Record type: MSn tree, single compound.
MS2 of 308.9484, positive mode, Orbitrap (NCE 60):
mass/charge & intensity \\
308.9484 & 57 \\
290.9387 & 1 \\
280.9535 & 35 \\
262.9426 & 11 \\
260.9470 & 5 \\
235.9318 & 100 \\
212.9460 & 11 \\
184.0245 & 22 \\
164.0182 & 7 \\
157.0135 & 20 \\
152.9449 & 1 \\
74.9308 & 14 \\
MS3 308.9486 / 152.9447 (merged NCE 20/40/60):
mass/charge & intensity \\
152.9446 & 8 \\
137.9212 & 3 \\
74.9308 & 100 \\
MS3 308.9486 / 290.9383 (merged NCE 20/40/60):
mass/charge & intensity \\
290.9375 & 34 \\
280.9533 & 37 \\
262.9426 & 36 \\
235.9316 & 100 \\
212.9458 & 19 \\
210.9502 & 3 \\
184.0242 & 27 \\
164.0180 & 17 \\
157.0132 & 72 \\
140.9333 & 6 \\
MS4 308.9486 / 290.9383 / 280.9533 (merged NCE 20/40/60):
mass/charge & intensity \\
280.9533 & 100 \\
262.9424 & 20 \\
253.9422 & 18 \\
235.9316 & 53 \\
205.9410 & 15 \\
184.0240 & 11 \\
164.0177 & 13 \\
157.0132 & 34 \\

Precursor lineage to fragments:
C9H5BrF3N2O2+, minus H2O gives C9H3BrF3N2O+
ADDUCT: [M+H]+
FORMULA: C9H4BrF3N2O2
SMILES: O=C(O)c1cn2cc(Br)cc(C(F)(F)F)c2n1
